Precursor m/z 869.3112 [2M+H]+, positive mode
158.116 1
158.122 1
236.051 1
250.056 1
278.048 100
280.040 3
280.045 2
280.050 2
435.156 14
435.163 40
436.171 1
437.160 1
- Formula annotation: C21H26N2O6S
- Key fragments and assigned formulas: 278.048 C13H12NO4S+
- Contained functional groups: carboxylic acid, amide, sulfone, benzene ring, piperidine
- Structure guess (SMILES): CS(=O)(=O)c1ccc(-c2cnc(CCC(=O)N3CCCC(CCC(=O)O)C3)o2)cc1
- Which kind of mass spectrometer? Bruker timsTOF Pro 2
- Energy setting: 60 eV
- CCS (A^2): 278.4
